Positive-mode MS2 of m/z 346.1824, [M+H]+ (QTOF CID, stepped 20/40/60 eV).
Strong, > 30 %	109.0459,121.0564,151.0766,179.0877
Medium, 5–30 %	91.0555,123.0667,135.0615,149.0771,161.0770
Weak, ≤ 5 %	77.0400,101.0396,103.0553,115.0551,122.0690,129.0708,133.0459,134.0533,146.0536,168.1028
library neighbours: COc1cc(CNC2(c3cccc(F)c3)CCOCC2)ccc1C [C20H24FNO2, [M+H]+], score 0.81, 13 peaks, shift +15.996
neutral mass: 345.1740
candidate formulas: C15H28ClN5S (-0.8 ppm), C12H23N7O5 (-2.7 ppm), C20H24FNO3 (+3.2 ppm), C17H26ClF2N3 (-9.3 ppm); 40 CHNOPSFCl formulas within 10 ppm
formula: C20H24FNO3
precursor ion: C20H25FNO3+
rdbe: 9
smiles: COc1ccc(OC)c(CNC2(c3ccc(F)cc3)CCOCC2)c1
